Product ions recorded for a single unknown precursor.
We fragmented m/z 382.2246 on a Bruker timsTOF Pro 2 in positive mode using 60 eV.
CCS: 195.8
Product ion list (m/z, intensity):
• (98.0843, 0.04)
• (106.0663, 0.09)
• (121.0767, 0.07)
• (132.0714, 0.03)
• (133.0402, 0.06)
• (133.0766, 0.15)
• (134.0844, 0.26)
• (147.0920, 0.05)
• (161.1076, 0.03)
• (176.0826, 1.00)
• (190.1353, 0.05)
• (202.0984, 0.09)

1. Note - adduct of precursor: [M+H]+
2. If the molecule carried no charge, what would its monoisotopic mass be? 381.2165
3. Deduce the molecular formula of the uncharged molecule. C21H27N5O2
4. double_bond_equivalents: 11
5. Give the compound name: 3-(2-hydroxy-2,3-dihydro-1H-inden-1-yl)-1-{[6-(4-methylpiperazin-1-yl)pyridin-3-yl]methyl}urea
6. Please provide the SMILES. c1(N2CCN(C)CC2)ccc(CNC(=O)NC2c3ccccc3CC2O)cn1
